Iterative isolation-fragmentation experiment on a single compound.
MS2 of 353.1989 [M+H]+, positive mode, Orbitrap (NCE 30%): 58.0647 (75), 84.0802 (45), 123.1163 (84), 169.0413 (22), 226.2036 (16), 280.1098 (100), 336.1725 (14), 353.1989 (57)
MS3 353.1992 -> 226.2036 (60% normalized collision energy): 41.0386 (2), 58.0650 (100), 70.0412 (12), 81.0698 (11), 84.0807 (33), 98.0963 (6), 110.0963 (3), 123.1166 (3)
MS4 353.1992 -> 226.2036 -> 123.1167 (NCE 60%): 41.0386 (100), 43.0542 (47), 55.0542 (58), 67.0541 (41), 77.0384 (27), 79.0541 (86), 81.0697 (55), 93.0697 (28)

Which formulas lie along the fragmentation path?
C19H30ClN2O2+ -(C6H4ClO)-> C13H26N2O+ -(C4H11N2O)-> C9H15+
Write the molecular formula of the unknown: C19H29ClN2O2
Putative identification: 2-(4-chlorophenoxy)-2-methyl-N-(2,2,6,6-tetramethylpiperidin-4-yl)propanamide
Molecular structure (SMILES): CC1(C)CC(NC(=O)C(C)(C)Oc2ccc(Cl)cc2)CC(C)(C)N1
